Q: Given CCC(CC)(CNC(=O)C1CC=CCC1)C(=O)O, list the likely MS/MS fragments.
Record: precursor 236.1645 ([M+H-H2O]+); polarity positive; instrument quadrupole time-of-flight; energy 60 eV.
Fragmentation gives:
**Dominant, > 30 %** 77.0386 [C6H5+]	79.0546 [C6H7+]	81.0700 [C6H9+]
**Intermediate, 5–30 %** 66.0456 [C5H6+]
**Minor, ≤ 5 %** 91.0552 [C7H7+]
Collision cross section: 154.4
